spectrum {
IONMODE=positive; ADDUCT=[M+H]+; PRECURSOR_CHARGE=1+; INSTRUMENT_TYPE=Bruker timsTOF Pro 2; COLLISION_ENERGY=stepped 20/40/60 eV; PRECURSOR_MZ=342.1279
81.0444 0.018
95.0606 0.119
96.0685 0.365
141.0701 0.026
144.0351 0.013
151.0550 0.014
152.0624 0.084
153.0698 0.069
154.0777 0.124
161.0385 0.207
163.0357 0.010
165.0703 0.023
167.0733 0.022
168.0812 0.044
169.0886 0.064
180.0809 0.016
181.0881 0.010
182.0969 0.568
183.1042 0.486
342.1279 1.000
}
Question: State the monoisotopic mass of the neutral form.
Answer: 341.1198
Question: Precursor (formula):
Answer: C18H20N3O2S+
Question: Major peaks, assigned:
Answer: 183.1042 C13H13N+; 182.0969 C13H12N+; 96.0685 C5H8N2+
Question: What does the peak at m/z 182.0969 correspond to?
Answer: C13H12N+
Question: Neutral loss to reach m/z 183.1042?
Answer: C5H7N2O2S
Question: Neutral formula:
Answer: C18H19N3O2S
Question: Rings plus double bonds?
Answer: 11
Question: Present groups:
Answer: aniline nitrogen, sulfonamide, benzene ring, pyrazole
Question: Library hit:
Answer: N-{[1,1'-biphenyl]-4-yl}-N,3,5-trimethyl-1H-pyrazole-4-sulfonamide
Question: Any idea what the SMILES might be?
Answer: Cc1n[nH]c(C)c1S(=O)(=O)N(C)c1ccc(-c2ccccc2)cc1
